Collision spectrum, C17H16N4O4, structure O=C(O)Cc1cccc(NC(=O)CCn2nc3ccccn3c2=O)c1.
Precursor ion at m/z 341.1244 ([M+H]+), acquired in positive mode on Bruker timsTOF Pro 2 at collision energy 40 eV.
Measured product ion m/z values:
136.0511 (100.0), 148.0512 (14.2), 188.0711 (6.4), 160.0764 (6.4), 190.0619 (3.1), 93.0451 (2.0)
CCS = 180.4
